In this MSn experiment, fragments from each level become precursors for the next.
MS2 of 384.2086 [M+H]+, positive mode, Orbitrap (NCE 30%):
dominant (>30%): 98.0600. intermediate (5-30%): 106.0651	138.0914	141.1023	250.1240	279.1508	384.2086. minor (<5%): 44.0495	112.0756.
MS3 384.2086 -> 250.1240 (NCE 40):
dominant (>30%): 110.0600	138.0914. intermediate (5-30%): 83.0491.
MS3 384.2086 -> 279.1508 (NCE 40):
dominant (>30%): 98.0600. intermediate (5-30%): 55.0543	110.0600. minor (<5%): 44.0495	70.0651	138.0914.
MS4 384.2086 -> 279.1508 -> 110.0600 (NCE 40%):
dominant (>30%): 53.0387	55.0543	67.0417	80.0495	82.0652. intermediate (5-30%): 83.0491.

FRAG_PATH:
C22H27FN3O2+ -(C8H10N2)-> C14H17FNO2+
C22H27FN3O2+ -(C7H7N)-> C15H20FN2O2+ -(C9H12FNO)-> C6H8NO+
- Elemental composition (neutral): C22H26FN3O2
- Name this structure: Spiramide
- Molecular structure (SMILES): O=C1NCN(c2ccccc2)C12CCN(CCCOc1ccc(F)cc1)CC2
